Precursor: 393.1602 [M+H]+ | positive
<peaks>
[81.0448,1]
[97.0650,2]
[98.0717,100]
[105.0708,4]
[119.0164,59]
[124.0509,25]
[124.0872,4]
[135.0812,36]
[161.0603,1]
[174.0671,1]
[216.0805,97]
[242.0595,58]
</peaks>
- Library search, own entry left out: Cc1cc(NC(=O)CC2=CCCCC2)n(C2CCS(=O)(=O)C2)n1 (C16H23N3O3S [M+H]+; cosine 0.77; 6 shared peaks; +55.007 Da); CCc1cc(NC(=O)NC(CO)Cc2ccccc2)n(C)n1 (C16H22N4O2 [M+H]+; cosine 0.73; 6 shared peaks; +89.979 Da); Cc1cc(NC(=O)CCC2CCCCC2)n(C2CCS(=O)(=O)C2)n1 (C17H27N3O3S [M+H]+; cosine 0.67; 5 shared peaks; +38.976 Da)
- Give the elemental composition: C18H24N4O4S
- Present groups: sulfone, methoxy, urea, benzene ring, pyrazole
- Best-matching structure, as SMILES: COc1ccc(CCNC(=O)Nc2cc(C)nn2C2CCS(=O)(=O)C2)cc1
- Instrument: Bruker timsTOF Pro 2
- Which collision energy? 40 eV
- Collision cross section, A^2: 182.2
